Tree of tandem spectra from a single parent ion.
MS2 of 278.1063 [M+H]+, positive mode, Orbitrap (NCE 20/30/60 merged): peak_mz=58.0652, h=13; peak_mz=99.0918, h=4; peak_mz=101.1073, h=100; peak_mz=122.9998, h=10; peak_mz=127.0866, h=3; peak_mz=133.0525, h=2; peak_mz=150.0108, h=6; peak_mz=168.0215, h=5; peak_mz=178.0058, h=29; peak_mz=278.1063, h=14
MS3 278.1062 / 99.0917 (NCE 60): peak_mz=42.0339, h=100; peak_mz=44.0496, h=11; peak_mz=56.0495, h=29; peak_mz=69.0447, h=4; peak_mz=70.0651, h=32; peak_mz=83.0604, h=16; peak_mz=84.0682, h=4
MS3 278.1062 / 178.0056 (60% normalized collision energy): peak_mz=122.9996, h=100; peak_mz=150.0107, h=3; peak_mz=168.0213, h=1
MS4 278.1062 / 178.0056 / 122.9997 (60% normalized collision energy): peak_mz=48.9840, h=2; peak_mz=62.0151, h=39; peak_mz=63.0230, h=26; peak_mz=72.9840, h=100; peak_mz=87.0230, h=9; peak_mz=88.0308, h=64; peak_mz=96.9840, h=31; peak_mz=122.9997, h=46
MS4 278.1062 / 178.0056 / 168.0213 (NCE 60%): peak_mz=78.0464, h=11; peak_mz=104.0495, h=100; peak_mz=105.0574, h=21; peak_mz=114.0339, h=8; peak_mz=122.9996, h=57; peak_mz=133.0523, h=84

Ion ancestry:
C14H17ClN3O+, minus C9H6ClNO gives C5H11N2+
C14H17ClN3O+, minus C5H12N2 gives C9H5ClNO+, minus C2HNO gives C7H4Cl+
- Which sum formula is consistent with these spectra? C14H16ClN3O
- What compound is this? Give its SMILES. CN1CCN(C(=O)c2cc3cc(Cl)ccc3[nH]2)CC1
